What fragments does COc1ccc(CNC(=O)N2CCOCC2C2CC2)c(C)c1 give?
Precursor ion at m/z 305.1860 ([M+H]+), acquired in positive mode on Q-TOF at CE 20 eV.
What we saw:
124.076;1000 "C7H10NO+", 135.081;495 "C9H11O+", 154.087;479 "C8H12NO2+",
183.114;45 "C9H15N2O2+"
